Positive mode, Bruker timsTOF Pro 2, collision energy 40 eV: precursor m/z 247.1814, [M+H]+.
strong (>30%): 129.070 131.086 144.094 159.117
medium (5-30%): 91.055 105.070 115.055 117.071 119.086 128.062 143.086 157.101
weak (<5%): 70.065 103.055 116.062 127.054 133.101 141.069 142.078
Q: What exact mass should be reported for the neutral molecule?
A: 246.1732
Q: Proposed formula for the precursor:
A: C15H23N2O+
Q: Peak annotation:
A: 159.117 C12H15+, 144.094 C11H12+, 129.070 C10H9+
Q: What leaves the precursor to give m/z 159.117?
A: C3H8N2O
Q: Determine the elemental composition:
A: C15H22N2O
Q: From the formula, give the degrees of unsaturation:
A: 6
Q: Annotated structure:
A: Cc1cccc(C2CCCN2C(=O)CCN)c1C
